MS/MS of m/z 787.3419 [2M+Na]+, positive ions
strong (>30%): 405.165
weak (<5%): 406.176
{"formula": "C19H22N6O3", "instrument": "Bruker timsTOF Pro 2", "collision_energy": "stepped 20/40/60 eV", "ccs": "274.1"}
